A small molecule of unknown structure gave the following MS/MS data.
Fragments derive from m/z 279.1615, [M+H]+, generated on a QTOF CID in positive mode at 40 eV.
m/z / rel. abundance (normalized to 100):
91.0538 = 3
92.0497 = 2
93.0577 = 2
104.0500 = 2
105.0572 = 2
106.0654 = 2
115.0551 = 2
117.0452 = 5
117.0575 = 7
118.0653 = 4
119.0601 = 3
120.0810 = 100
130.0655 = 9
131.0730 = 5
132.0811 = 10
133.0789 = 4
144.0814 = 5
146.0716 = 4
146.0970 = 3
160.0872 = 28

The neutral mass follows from [M+H]+ as 279.1615 - 1.0073 = 278.1542 Da.
Mass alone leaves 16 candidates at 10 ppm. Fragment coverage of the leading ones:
C14H19FN4O -0.2 ppm, 98%
C17H18N4 +3.9 ppm, 98%
C14H22N4S -8.2 ppm, 98%
Fragment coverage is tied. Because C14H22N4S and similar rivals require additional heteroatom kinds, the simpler C17H18N4 is chosen (+3.9 ppm; RDBE 11).
Reading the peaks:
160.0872 C9H10N3+, loss of C8H9N
144.0814 C10H10N+, loss of C7H9N3
132.0811 C9H10N+, loss of C8H9N3
130.0655 C9H8N+, loss of C8H11N3
120.0810 C8H10N+, loss of C9H9N3
117.0575 C8H7N+, loss of C9H12N3
117.0452 C7H5N2+, loss of C10H14N2
Structural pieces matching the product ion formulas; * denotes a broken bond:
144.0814 *CCCC(C*)c1ccncc1
117.0452 *c1ccc(C#N)c(C)n1
Everything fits Cc1nc(N2CCCC(c3ccncc3)C2)ccc1C#N, a C17H18N4 molecule.
Similar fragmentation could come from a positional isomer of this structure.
